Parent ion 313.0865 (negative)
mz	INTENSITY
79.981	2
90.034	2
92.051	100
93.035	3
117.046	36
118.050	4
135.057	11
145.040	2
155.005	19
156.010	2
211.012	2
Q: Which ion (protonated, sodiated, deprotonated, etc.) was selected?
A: [M-H]-
Q: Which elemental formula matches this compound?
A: C13H18N2O5S
Q: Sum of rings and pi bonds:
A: 6
Q: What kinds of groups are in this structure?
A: ester, amide, sulfonamide, benzene ring
Q: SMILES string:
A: CCOC(=O)C(C)CNC(=O)c1ccc(S(N)(=O)=O)cc1
Q: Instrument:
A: Bruker timsTOF Pro 2
Q: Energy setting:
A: 60 eV
Q: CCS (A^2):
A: 180.6
